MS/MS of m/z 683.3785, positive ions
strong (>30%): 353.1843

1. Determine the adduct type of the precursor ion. [2M+Na]+
2. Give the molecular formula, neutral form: C19H26N2O3
3. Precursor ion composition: C38H52N4NaO6+
4. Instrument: Bruker timsTOF Pro 2
5. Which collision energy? stepped 20/40/60 eV
6. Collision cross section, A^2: 267.0
